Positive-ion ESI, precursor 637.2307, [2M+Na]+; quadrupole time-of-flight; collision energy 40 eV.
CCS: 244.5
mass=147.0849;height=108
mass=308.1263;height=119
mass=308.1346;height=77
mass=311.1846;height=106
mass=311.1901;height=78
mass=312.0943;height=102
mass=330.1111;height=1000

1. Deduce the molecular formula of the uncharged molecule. C16H18FNO4
2. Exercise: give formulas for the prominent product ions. 330.1111 C16H18FNNaO4+
